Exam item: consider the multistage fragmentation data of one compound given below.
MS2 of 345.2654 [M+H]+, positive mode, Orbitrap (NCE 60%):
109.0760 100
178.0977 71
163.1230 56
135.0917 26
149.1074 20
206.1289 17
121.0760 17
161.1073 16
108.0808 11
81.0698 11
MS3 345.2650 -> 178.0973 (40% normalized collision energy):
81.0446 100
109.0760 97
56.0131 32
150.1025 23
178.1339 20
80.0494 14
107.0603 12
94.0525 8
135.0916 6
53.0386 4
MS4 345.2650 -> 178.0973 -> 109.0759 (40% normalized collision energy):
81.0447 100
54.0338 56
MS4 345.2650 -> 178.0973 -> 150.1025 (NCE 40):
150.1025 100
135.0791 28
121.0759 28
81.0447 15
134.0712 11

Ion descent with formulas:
C20H33N4O+ -(C11H21N)-> C9H12N3O+ -(C3H3NO)-> C6H9N2+
C20H33N4O+ -(C11H21N)-> C9H12N3O+ -(CO)-> C8H12N3+
Which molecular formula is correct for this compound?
C20H32N4O
Deduced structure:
CCn1cc(C2CCN(C(=O)NCCC3=CCCCCC3)CC2)cn1
